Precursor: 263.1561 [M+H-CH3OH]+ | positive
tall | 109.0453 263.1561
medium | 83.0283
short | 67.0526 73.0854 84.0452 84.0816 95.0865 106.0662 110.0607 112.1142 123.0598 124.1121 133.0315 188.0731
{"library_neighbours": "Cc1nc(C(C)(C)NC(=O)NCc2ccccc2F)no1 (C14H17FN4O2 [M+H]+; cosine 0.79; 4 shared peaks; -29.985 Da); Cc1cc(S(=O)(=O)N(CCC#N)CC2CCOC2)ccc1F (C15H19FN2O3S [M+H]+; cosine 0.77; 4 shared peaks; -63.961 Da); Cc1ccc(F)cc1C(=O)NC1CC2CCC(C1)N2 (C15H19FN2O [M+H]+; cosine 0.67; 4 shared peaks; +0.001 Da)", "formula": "C16H23FN2O2", "fragments": "109.0453 C7H6F+; 95.0865 C7H11+; 84.0816 C5H10N+", "smiles": "COCCC1(CNC(=O)NCc2ccc(F)cc2)CCC1", "instrument": "Bruker timsTOF Pro 2", "collision_energy": "stepped 20/40/60 eV", "ccs": "159.9"}
